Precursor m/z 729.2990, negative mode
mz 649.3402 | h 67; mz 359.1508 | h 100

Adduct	[M-H]-
Neutral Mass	730.3057
Formula	C35H54O12S2
Fragments	649.3402 C35H53O9S-
Groups	ester, phenol, sulfate ester, benzene ring, long alkyl chain
Smiles	CCCCCCCCCCCc1c(O)cc(O)cc1C(=O)OC(CCC)CCCCCCCc1cc(OS(=O)(=O)O)cc(OS(=O)(=O)O)c1
Instrument	Orbitrap ID-X
Collision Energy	NCE 20
